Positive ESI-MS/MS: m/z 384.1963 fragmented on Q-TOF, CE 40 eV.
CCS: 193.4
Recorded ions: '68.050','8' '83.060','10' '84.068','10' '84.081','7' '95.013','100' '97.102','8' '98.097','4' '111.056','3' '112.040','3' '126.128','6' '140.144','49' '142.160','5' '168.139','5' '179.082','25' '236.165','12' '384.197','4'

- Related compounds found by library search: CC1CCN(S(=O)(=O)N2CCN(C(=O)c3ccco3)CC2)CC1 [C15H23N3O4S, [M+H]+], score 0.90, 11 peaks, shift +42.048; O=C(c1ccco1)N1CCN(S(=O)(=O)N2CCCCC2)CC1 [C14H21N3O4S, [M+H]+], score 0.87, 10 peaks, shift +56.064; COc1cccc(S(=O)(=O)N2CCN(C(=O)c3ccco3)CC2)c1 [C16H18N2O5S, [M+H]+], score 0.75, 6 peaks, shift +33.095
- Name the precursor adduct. [M+H]+
- Top-ranked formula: C18H29N3O4S
- Calc. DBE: 6
- Functional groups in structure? amide, sulfonamide, piperidine, piperazine, furan
- SMILES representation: CC(C)(C)C1CCN(S(=O)(=O)N2CCN(C(=O)c3ccco3)CC2)CC1
